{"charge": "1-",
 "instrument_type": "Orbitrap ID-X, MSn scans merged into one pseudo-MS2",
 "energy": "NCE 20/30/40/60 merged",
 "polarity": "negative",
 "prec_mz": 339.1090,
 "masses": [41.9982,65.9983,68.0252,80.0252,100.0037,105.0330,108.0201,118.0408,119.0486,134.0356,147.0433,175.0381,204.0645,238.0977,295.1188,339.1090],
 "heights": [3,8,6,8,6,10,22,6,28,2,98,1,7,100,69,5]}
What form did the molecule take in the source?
[M-H]-
Molecular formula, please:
C17H16N4O4
Key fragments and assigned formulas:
295.1188 C16H15N4O2-; 238.0977 C14H12N3O-; 147.0433 C7H5N3O-
Which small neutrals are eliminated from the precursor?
CO2 (carbon dioxide) to 295.1188
Motif-indicating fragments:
41.9982 = cyanate
Write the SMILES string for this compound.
O=C(O)CNC(=O)c1c(=O)cc(CCc2ccccc2)n2[nH]cnc12
Chemical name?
Enarodustat
